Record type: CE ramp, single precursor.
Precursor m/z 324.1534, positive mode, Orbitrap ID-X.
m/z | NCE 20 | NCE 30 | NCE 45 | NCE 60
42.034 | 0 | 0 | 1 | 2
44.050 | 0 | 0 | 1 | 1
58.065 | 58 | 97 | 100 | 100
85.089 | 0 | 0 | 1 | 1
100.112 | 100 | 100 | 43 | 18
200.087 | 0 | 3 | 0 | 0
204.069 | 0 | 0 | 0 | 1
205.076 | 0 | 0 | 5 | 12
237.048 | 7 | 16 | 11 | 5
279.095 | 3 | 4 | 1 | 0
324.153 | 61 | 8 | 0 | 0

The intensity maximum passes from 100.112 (C6H14N+) at low energy to 58.065 (C3H8N+) at high energy.
Name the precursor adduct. [M+H]+
Determine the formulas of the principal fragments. 237.048 C14H9N2S+, 205.076 C14H9N2+, 100.112 C6H14N+, 58.065 C3H8N+
Which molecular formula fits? C19H21N3S
Identity: Cyamemazine
Give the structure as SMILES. c12cc(C#N)ccc1Sc1ccccc1N2CC(C)CN(C)C
